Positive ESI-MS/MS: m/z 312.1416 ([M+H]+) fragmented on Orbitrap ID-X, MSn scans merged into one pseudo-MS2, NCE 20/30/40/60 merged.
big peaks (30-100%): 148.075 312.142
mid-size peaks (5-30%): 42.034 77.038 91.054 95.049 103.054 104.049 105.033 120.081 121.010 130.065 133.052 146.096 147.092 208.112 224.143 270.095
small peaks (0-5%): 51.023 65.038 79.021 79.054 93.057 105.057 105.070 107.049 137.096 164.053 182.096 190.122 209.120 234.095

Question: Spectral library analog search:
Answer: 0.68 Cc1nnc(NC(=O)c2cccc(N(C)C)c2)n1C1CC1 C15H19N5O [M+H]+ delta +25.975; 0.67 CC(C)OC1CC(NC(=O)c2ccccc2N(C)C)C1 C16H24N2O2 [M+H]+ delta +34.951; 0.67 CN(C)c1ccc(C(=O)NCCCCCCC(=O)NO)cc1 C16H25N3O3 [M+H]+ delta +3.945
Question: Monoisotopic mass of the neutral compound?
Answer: 311.1344
Question: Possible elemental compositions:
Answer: C19H21NOS (-0.2 ppm), C11H17N7O4 (+0.4 ppm), C11H23ClFN5S (-1.1 ppm), C16H19F2NO3 (+3.3 ppm), C14H16F3N5 (-4.7 ppm); 14 CHNOPSFCl formulas within 5 ppm
Question: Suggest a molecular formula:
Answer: C19H21NOS
Question: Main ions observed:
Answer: 270.095 C16H16NOS+, 224.143 C16H18N+, 148.075 C9H10NO+, 133.052 C8H7NO+, 120.081 C8H10N+
Question: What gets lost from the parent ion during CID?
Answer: C3H6 (propene) to 270.095
Question: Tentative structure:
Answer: CC1SC(c2ccccc2)N(c2ccc(C(C)C)cc2)C1=O
